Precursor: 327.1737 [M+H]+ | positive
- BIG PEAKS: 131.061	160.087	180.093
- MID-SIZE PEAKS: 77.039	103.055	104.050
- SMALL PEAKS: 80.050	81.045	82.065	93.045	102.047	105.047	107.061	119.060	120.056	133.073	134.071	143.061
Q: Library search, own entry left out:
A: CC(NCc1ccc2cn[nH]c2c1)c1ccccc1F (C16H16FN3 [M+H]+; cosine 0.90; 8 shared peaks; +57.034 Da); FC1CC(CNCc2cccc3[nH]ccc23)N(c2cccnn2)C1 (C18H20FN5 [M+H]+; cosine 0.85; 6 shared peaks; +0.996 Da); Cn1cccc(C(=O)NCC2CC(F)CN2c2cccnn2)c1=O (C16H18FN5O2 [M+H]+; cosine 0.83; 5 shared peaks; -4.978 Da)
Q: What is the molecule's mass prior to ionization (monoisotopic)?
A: 326.1655
Q: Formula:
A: C17H19FN6
Q: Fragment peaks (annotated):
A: 180.093 C9H11FN3+; 160.087 C9H10N3+; 131.061 C8H7N2+; 120.056 C6H6N3+; 80.050 C5H6N+; 77.039 C6H5+
Q: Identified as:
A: {[(2S,4S)-4-fluoro-1-(pyridazin-3-yl)pyrrolidin-2-yl]methyl}[(1H-indazol-7-yl)methyl]amine
Q: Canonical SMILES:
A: FC1CC(CNCc2cccc3cn[nH]c23)N(c2cccnn2)C1
Q: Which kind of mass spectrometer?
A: Bruker timsTOF Pro 2
Q: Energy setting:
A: 60 eV
Q: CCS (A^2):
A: 176.4
